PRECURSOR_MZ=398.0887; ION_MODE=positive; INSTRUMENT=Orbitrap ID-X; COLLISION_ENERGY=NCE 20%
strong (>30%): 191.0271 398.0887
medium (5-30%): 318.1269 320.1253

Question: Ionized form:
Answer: [M+H]+
Question: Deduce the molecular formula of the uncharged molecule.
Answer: C16H14F3N5O2S
Question: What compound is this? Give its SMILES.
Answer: Cc1nc(-n2cccc2)sc1C(=O)N1CCC(c2noc(C(F)(F)F)n2)C1
